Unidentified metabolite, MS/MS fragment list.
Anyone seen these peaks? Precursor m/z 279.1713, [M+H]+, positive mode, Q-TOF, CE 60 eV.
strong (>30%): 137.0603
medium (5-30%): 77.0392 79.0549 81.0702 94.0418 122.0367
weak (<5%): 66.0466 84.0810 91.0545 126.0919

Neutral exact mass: 278.1630. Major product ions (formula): 137.0603 C8H9O2+; 122.0367 C7H6O2+; 94.0418 C6H6O+; 81.0702 C6H9+; 79.0549 C6H7+; 77.0392 C6H5+. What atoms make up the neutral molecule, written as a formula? C15H22N2O3. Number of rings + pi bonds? 6. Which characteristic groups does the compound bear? amide, piperidine, furan. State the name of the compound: 2-[1-(5-ethyl-3-methylfuran-2-carbonyl)piperidin-3-yl]acetamide. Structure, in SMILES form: CCc1cc(C)c(C(=O)N2CCCC(CC(N)=O)C2)o1.
